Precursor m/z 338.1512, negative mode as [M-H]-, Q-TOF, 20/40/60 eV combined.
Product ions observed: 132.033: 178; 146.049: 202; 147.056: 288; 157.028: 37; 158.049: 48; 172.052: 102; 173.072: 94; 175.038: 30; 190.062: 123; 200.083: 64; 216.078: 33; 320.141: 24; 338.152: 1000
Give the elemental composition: C19H21N3O3. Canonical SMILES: CC(NC(=O)c1ccc2[nH]c(=O)n(C)c2c1)C(O)Cc1ccccc1.
